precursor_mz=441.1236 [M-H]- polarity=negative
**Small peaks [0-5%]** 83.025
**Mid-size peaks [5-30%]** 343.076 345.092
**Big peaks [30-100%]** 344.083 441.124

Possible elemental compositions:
C21H22N4O5S (-0.5 ppm), C24H27ClN2S2 (+1.0 ppm), C13H21ClF2N8O5 (+3.9 ppm), C24H21F3N2OS (-4.1 ppm), C12H21F2N8O6P (+4.3 ppm); 139 CHNOPSFCl formulas within 5 ppm
Candidate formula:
C21H22N4O5S
Translate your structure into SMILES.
c1cc(C(=O)Nc2ccc(S(=O)(=O)N(C)C3CC3)cc2)ccc1OCc1noc(C)n1
Instrument:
Orbitrap ID-X
Collision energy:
NCE 20
